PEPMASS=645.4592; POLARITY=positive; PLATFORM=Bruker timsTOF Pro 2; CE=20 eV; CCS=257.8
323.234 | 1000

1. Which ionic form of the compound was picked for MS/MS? [2M+H]+
2. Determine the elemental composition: C18H30N2O3
3. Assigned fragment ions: 323.234 C18H31N2O3+
